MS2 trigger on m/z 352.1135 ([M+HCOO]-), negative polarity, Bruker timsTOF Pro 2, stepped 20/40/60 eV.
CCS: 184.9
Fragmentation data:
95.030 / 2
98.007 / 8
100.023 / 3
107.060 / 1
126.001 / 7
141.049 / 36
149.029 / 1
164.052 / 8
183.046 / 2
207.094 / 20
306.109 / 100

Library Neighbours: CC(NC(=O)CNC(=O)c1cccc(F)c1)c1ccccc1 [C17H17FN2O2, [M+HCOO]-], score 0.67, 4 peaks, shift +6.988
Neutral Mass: 307.1155
Formula: C15H18FN3OS
Precursor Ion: C16H19FN3O3S-
Fragments: 306.109 C15H17FN3OS-; 207.094 C11H12FN2O-; 164.052 C9H7FNO-; 141.049 C6H9N2S-; 98.007 C4H4NS-
Smiles: Cc1ncc(C(C)NC(=O)NC(C)c2ccc(F)cc2)s1
